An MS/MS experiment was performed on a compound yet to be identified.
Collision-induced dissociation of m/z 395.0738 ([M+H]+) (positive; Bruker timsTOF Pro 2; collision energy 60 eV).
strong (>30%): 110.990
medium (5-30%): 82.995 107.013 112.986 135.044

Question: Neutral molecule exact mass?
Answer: 394.0657
Question: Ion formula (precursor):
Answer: C17H19N2O5S2+
Question: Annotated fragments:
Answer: 135.044 C8H7O2+; 110.990 C5H3OS+; 107.013 C6H3O2+; 82.995 C4H3S+
Question: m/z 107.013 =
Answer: C6H3O2+
Question: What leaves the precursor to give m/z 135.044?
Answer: C9H12N2O3S2
Question: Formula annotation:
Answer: C17H18N2O5S2
Question: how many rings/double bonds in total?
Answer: 10
Question: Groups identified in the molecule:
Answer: amide; sulfonamide; benzene ring; piperazine; thiophene
Question: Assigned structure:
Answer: O=C(c1cccs1)N1CCN(S(=O)(=O)c2ccc3c(c2)OCCO3)CC1
Question: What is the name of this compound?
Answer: 1-(2,3-dihydro-1,4-benzodioxine-6-sulfonyl)-4-(thiophene-2-carbonyl)piperazine
